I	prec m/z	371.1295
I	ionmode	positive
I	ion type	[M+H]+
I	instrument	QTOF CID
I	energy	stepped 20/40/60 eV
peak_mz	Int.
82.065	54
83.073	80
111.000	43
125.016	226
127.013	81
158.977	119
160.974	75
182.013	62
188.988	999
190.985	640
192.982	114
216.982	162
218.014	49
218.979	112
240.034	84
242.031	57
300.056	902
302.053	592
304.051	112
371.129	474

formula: C18H24Cl2N2O2
groups: ester, methoxy, tertiary amine, benzene ring, piperidine, pyrrolidine, aryl chloride
name: methyl 2-(2,3-dichlorophenyl)-2-[3-(pyrrolidin-1-yl)piperidin-1-yl]acetate
smiles: N1(C2CCCN(C(C(=O)OC)c3cccc(Cl)c3Cl)C2)CCCC1
